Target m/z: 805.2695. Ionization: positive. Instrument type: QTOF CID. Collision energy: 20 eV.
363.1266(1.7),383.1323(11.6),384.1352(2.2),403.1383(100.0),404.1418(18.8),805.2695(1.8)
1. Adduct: [2M+H]+
2. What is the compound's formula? C20H17F3N4O2
